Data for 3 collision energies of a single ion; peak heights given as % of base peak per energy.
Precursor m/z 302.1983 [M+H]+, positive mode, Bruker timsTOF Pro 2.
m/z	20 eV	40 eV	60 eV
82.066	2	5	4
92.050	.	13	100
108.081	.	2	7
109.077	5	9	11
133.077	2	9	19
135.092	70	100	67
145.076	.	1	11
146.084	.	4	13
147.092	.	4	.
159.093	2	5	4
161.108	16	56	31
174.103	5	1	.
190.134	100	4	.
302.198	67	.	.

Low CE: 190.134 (C11H16N3+) most intense. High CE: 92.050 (C6H6N+) most intense.
{"formula": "C16H23N5O", "smiles": "CCCc1nc(CN2CCN(c3cc(C)ccn3)CC2)no1"}
